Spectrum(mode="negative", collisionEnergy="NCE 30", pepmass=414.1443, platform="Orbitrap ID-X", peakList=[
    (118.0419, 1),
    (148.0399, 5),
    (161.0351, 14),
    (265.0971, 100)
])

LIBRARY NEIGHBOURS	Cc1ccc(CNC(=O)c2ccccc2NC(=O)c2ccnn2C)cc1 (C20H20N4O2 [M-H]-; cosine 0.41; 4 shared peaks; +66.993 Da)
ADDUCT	[M-H]-
CANDIDATE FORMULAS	C15H27ClFN3O7 (-1.4 ppm), C13H27Cl2F4N5O (-3.1 ppm), C24H21N3O4 (-3.9 ppm), C17H21ClF3N7 (+4.0 ppm), C16H23ClFN7O3 (-4.6 ppm); 72 CHNOPSFCl formulas within 5 ppm
FORMULA	C24H21N3O4
FRAGMENTS	265.0971 C16H13N2O2-, 161.0351 C8H5N2O2-, 148.0399 C8H6NO2-
SMILES	O=C(NO)c1ccc(Cn2c(=O)n(CCc3ccccc3)c(=O)c3ccccc32)cc1
